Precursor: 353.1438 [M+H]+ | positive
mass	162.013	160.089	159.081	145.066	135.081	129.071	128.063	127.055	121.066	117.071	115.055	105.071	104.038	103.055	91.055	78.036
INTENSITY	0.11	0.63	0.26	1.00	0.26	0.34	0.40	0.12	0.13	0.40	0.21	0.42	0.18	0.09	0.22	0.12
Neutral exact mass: 352.1358
What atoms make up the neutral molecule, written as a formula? C19H20N4OS
Q: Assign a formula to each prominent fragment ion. 159.081 C11H11O+, 145.066 C10H9O+, 135.081 C9H11O+, 129.071 C10H9+, 128.063 C10H8+, 117.071 C9H9+, 105.071 C8H9+, 91.055 C7H7+
Functional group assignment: methoxy, benzene ring, pyridine, pyrrolidine
What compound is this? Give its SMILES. COc1ccc(C2CCCN2c2nnc(-c3ccccn3)s2)cc1C
Instrument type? Bruker timsTOF Pro 2
Which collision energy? 60 eV
CCS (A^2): 185.0
